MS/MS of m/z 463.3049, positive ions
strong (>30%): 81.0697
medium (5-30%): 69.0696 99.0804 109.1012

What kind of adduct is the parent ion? [M+H-H2O]+. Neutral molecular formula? C27H44O7. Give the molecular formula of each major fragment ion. 99.0804 C6H11O+; 81.0697 C6H9+; 69.0696 C5H9+. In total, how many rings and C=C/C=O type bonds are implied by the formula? 6. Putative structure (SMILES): CC(C)(O)CCC(O)C(C)(O)C1CCC2(O)C3=CC(=O)C4CC(O)C(O)CC4(C)C3CCC12C. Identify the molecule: 20-HYDROXYECDYSONE. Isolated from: Rhaponticum carthamoides, Ajuga reptans, Rhaponticum integrifolium, among others. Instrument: Orbitrap ID-X. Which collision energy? NCE 60%.
